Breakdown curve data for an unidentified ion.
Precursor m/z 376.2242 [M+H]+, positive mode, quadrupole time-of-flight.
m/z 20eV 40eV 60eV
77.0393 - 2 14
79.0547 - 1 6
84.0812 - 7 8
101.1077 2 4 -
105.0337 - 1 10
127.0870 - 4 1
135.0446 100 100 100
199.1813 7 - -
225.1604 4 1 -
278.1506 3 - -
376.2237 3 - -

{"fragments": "135.0446 C8H7O2+, 77.0393 C6H5+", "formula": "C20H29N3O4", "smiles": "CCC(CC)C(=O)N1CCC(NC(=O)NCc2ccc3c(c2)OCO3)CC1", "name": "3-[(1,3-dioxaindan-5-yl)methyl]-1-[1-(2-ethylbutanoyl)piperidin-4-yl]urea"}
